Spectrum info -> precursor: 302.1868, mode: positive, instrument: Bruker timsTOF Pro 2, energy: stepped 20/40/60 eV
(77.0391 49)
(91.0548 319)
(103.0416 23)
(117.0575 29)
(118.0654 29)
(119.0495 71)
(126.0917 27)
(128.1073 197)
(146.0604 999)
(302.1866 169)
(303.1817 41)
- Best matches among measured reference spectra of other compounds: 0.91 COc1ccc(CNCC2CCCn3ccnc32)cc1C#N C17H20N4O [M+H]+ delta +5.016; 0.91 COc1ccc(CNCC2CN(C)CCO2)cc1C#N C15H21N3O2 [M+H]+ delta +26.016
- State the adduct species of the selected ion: [M+H]+
- Formula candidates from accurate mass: C17H23N3O2 (+1.6 ppm), C12H24ClN7 (+4.5 ppm), C12H23F4N3O (+6.0 ppm), C10H20FN9O (+6.8 ppm); 15 CHNOPSFCl formulas within 10 ppm
- Suggest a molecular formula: C17H23N3O2
- SMILES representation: c1c(CNCC2CN(C3CC3)CCO2)ccc(OC)c1C#N
